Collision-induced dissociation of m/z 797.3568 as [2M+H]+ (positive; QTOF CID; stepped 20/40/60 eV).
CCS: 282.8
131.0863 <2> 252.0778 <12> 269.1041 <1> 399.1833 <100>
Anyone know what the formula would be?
C24H22N4O2
Q: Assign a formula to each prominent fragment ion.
399.1833 C24H23N4O2+; 252.0778 C14H10N3O2+
Structure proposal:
Cn1c(=O)[nH]c2ncc(-c3cccc(C(=O)NCC4CC4c4ccccc4)c3)cc21
State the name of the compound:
3-{1-methyl-2-oxo-1H,2H,3H-imidazo[4,5-b]pyridin-6-yl}-N-[(2-phenylcyclopropyl)methyl]benzamide
